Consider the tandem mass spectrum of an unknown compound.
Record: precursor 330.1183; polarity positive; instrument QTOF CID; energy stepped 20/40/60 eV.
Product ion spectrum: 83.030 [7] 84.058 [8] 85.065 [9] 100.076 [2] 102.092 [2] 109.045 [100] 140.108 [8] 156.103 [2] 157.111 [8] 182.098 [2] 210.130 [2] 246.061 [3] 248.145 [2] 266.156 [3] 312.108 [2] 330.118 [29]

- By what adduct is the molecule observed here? [M+H]+
- Which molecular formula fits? C15H20FNO4S
- Structure, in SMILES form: CC(C(=O)NCC1CCCO1)S(=O)(=O)Cc1ccccc1F
- What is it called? 2-[(2-fluorophenyl)methanesulfonyl]-N-[(oxolan-2-yl)methyl]propanamide
